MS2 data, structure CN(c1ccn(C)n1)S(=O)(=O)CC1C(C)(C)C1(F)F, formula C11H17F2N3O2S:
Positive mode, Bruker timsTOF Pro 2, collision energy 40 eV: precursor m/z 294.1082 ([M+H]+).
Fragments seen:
peakList = [(77.020,3,"C3H3F2+"),(77.039,3,"C6H5+"),(79.055,6),(82.053,3,"C4H6N2+"),(83.061,3,"C4H7N2+"),(93.045,3,"C5H5N2+"),(97.064,5),(98.061,3),(99.061,3,"C6H8F+"),(110.072,100),(112.088,6,"C5H10N3+"),(116.017,3),(158.039,30)]
